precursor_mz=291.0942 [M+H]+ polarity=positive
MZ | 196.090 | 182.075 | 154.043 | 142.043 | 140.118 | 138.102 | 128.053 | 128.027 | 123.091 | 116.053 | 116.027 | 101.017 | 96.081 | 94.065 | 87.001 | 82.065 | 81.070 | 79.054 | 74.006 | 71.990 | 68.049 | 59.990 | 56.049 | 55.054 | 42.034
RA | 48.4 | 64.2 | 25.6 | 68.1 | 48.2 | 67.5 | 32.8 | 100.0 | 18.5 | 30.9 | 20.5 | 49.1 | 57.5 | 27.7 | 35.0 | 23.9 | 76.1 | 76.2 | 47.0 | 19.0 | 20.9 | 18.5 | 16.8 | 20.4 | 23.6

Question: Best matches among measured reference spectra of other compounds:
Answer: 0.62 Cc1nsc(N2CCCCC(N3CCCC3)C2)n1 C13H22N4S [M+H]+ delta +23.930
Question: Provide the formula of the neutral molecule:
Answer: C10H18N4O2S2
Question: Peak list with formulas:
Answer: 182.075 C8H12N3S+, 142.043 C5H8N3S+, 128.027 C4H6N3S+, 81.070 C6H9+, 79.054 C6H7+
Question: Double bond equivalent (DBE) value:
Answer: 4
Question: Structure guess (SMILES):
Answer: Cc1nsc(N2CCCCC2CNS(C)(=O)=O)n1
Question: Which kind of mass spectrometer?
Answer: Orbitrap ID-X
Question: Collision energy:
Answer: NCE 60
